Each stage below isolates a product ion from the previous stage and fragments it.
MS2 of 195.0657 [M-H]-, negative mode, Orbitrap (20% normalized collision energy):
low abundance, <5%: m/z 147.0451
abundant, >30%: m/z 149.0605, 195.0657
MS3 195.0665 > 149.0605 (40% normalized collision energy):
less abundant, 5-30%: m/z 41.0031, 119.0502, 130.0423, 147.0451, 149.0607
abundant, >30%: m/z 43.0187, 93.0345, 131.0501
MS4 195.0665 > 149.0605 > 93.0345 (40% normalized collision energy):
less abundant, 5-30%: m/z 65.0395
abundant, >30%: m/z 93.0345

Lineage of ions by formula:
C10H11O4- -(CH2O2)-> C9H9O2- -(C3H4O)-> C6H5O-
1. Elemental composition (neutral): C10H12O4
2. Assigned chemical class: Benzenoids > Phenols > 1-hydroxy-2-unsubstituted benzenoids
3. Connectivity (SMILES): O=C(O)C(O)CCc1ccc(O)cc1
